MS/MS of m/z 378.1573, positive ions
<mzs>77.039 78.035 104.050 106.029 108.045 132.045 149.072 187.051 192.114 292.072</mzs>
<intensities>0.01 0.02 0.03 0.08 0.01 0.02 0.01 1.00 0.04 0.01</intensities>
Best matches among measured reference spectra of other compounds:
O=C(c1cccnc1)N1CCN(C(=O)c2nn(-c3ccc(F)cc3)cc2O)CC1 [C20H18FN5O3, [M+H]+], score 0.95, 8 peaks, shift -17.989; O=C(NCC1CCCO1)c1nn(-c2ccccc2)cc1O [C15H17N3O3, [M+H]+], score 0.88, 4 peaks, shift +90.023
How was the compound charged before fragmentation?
[M+H]+
Which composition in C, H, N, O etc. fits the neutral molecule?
C20H19N5O3
Formula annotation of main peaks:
192.114 C10H14N3O+, 187.051 C10H7N2O2+, 106.029 C6H4NO+
Structure, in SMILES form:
O=C(c1cccnc1)N1CCN(C(=O)c2nn(-c3ccccc3)cc2O)CC1
Name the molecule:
1-phenyl-3-[4-(pyridine-3-carbonyl)piperazine-1-carbonyl]-1H-pyrazol-4-ol
MS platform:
Bruker timsTOF Pro 2
Which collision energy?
40 eV
CCS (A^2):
187.0
